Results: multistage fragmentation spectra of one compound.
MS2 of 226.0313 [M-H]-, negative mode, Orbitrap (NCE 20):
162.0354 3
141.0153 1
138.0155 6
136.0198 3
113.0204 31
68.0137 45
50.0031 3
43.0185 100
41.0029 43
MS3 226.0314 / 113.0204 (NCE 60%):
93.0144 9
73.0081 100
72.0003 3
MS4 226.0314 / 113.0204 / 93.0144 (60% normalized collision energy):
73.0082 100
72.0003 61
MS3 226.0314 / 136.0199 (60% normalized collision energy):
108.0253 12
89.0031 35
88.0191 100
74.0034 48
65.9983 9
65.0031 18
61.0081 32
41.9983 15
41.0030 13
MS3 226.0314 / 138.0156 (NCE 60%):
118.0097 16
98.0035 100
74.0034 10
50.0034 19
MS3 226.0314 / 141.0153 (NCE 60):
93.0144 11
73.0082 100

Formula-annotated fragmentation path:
C10H6F2NO3-, minus C4H3NO3 gives C6H3F2-, minus FH gives C6H2F-
C10H6F2NO3-, minus C3H3FO2 gives C7H3FNO-
C10H6F2NO3-, minus C3H4O3 gives C7H2F2N-
C10H6F2NO3-, minus C3H3NO2 gives C7H3F2O-
Q: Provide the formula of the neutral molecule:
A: C10H7F2NO3
Q: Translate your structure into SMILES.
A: O=C(O)C1CC(c2cc(F)ccc2F)=NO1
